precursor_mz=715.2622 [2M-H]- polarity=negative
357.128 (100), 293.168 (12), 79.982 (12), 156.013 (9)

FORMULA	C19H22N2O3S
FRAGMENTS	357.128 C19H21N2O3S-; 156.013 C6H6NO2S-; 79.982 H2NO2S-
GROUPS	amide, sulfonamide, benzene ring
SMILES	CC1CCCc2ccccc2C1NC(=O)c1ccc(S(N)(=O)=O)cc1
INSTRUMENT	Bruker timsTOF Pro 2
COLLISION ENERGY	60 eV
CCS	261.1
